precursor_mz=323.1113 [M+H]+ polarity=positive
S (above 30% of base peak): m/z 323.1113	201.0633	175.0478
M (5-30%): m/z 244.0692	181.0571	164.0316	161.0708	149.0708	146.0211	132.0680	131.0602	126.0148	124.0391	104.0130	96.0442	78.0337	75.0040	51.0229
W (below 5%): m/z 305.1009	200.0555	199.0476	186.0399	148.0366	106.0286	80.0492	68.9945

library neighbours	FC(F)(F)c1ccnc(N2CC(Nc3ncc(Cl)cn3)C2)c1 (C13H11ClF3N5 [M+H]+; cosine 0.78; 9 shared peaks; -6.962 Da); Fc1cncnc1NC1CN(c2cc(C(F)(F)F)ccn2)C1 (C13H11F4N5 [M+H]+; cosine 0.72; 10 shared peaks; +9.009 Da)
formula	C15H13F3N4O
precursor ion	C15H14F3N4O+
fragments	244.0692 C10H9F3N3O+; 201.0633 C9H8F3N2+; 181.0571 C9H7F2N2+; 175.0478 C7H6F3N2+; 161.0708 C9H9N2O+; 146.0211 C6H3F3N+; 131.0602 C8H7N2+; 78.0337 C5H4N+
groups	amide, pyridine, trifluoromethyl
smiles	c1ccnc(C(=O)NC2CN(c3cc(C(F)(F)F)ccn3)C2)c1
instrument	Orbitrap ID-X, MSn scans merged into one pseudo-MS2
collision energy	stepped or merged NCE 20/40/45/60
